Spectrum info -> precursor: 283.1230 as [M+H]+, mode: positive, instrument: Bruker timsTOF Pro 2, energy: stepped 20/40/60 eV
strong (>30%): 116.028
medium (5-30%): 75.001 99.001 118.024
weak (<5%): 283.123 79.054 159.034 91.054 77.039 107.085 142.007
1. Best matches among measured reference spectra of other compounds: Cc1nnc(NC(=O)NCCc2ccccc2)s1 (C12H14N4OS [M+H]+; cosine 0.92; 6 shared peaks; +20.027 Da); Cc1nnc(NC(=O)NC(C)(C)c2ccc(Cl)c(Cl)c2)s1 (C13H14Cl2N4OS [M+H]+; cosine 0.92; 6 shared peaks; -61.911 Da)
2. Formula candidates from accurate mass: C9H19FN4O3S (-1.7 ppm), C12H18N4O2S (+2.4 ppm), C9H17ClF2N6 (-5.0 ppm), C9H16F2N4O4 (+6.2 ppm), C19H19Cl (-6.4 ppm); 25 CHNOPSFCl formulas within 10 ppm
3. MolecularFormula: C12H18N4O2S
4. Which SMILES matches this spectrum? Cc1nnc(NC(=O)NC2CC3CC(CO)CC32)s1
5. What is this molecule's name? rac-3-[(1R,5R,6S)-3-(hydroxymethyl)bicyclo[3.2.0]heptan-6-yl]-1-(5-methyl-1,3,4-thiadiazol-2-yl)urea
